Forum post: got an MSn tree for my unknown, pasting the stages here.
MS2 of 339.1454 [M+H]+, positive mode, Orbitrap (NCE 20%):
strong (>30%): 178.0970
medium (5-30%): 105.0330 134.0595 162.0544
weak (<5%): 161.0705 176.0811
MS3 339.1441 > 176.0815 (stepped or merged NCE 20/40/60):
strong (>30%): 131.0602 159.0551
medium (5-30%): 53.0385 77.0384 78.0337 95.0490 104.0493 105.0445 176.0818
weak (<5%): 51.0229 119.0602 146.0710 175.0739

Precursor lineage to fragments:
C18H19N4O3+ -(C9H9NO2)-> C9H10N3O+
Formula: C18H18N4O3
Smiles: CC(=O)Nc1ccc(C=NNC(=O)CNC(=O)c2ccccc2)cc1
